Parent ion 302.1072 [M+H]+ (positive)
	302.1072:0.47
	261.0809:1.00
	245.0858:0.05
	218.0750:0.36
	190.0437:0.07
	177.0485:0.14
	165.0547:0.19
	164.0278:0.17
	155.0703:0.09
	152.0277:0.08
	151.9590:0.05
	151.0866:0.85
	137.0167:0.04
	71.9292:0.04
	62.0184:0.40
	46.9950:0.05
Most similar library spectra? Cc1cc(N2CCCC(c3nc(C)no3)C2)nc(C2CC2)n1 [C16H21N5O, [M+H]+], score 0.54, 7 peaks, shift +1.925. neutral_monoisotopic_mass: 301.0997. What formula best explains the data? C14H15N5OS. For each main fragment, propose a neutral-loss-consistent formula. 218.0750 C11H12N3S+, 177.0485 C9H9N2S+, 164.0278 C7H6N3S+, 152.0277 C6H6N3S+, 151.0866 C8H11N2O+. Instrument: Orbitrap ID-X. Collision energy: NCE 45.
